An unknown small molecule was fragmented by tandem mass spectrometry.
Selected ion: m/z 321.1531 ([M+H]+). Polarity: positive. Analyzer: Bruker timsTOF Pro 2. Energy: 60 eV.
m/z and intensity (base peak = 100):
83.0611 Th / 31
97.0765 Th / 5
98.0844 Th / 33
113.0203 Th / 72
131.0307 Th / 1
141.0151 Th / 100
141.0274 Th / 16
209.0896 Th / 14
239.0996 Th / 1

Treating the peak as [M+H]+ leaves a neutral of 321.1531 - 1.0073 = 320.1458 Da.
Formula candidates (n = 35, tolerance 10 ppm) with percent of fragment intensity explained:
C11H16N10O2 +0.2 ppm, 100%
C11H24N6OS2 +1.6 ppm, 99%
C16H18F2N4O +3.0 ppm, 99%
C10H20N6O6 +4.3 ppm, 100%
C9H15F3N10 +7.8 ppm, 99%
Same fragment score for C16H18F2N4O and C11H16N10O2; reported formula C16H18F2N4O (error +3.0 ppm, RDBE 9).
Product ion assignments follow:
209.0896 C11H11F2N2+, loss of C5H8N2O
141.0151 C7H3F2O+, loss of C9H16N4
113.0203 C6H3F2+, loss of C10H16N4O
98.0844 C5H10N2+, loss of C11H9F2N2O
83.0611 C4H7N2+, loss of C12H12F2N2O
Each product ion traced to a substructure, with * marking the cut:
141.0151 *C(=O)c1ccc(F)c(F)c1
113.0203 *c1ccc(F)c(F)c1
98.0844 *C1CN(*)CCN1C
83.0611 *c1nccn1C
Note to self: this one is CN1CCN(C(=O)c2ccc(F)c(F)c2)CC1c1nccn1C, C16H18F2N4O.
